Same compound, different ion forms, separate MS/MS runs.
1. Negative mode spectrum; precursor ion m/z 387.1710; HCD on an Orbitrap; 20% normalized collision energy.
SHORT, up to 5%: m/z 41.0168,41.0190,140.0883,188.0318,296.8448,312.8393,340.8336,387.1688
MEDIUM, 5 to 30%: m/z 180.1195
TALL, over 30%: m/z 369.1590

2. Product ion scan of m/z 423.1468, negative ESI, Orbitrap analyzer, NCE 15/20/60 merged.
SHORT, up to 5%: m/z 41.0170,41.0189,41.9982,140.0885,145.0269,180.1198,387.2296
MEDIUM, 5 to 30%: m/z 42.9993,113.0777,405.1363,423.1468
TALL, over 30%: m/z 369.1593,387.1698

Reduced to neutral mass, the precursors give 388.1783 from 387.1710 as [M-H]-; 388.1774 from 423.1468 as [M+Cl]-.
So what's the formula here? C17H24BF3N2O4
Which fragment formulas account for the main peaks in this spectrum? from the [M+Cl]- precursor, 387.1698 C17H23BF3N2O4-; 369.1593 C17H21BF3N2O3-; 140.0885 C6H11BNO2-; 113.0777 C5H10BO2-; 42.9993 BO2-
Structure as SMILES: CC(C)CC(NC(=O)C(C)(C)NC(=O)c1ccccc1C(F)(F)F)B(O)O
